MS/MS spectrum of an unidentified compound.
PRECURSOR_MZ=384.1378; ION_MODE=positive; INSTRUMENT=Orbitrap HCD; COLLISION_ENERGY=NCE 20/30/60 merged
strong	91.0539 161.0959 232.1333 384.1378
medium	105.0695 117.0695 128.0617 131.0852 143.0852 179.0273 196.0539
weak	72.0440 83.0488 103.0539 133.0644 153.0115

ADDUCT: [M+H]+
FORMULA: C20H21N3O3S
SMILES: O=C(NCCn1cnc2ccsc2c1=O)C1(c2ccccc2)CCOCC1
